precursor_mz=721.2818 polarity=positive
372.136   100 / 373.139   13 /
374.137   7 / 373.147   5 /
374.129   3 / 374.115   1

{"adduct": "[2M+Na]+", "formula": "C17H23N3O3S", "instrument": "Bruker timsTOF Pro 2", "collision_energy": "20 eV", "ccs": "248.2"}
